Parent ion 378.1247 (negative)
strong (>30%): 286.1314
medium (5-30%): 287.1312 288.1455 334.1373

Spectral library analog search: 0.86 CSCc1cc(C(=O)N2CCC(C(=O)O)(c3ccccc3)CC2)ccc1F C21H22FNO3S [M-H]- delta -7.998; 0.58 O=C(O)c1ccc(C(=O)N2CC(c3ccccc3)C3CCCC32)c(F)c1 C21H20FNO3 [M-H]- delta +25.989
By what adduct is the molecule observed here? [M+HCOO]-
Formulas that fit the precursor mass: C15H19N5O2S (+1.7 ppm), C13H26Cl2FNO3 (-2.6 ppm), C13H24N3O3PS (-3.3 ppm); 56 CHNOPSFCl formulas within 10 ppm
Best-fit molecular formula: C15H19N5O2S
Looking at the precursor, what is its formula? C16H20N5O4S-
Structure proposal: n1c(C(=O)N2CSCC2C(=O)NC(C)(C)C)cn2cccnc12
Instrument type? Bruker timsTOF Pro 2
Which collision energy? 20 eV
Collision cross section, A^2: 181.9
